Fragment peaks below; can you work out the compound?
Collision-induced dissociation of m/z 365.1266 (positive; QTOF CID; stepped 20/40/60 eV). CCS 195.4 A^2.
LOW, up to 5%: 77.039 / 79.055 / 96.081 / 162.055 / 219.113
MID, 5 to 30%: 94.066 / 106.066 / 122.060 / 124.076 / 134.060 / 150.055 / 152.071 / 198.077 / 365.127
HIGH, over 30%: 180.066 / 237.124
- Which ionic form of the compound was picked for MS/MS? [M+H]+
- What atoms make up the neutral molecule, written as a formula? C18H21ClN2O4
- Report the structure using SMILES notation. O=C(NCC(C)Oc1ccc(Cl)cc1)c1coc(C2CCOCC2)n1
